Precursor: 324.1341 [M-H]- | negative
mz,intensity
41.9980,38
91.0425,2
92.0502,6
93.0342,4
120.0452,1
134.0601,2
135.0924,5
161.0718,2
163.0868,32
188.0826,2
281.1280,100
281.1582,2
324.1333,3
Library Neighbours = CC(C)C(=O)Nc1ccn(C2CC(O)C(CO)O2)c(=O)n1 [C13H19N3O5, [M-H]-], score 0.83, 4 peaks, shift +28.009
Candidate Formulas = C12H20N7O2P (-0.7 ppm), C13H20ClN7O (-1.3 ppm), C18H19N3O3 (-3.9 ppm); 22 CHNOPSFCl formulas within 5 ppm
Formula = C18H19N3O3
Groups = amide; urea; benzene ring
Smiles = CN(C)C(=O)c1cccc(NC(=O)NC2COc3ccccc32)c1
Instrument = Orbitrap ID-X
Collision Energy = stepped or merged NCE 15/20/60
